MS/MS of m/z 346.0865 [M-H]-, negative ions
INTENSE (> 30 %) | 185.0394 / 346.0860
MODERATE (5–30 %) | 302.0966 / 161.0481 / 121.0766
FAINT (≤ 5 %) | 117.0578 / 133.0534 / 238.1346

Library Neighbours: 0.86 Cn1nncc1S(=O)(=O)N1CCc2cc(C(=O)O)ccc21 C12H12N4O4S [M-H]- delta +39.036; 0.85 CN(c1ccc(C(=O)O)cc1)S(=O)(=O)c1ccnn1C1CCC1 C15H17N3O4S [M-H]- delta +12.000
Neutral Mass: 347.0940
Formula: C16H17N3O4S
Precursor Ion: C16H16N3O4S-
Fragments: 302.0966 C15H16N3O2S-, 161.0481 C9H7NO2-, 121.0766 C7H9N2-
Smiles: Cn1nc(C2CC2)cc1S(=O)(=O)N1CCc2ccc(C(=O)O)cc21
Instrument: Bruker timsTOF Pro 2
Collision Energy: 20 eV
Ccs: 194.0
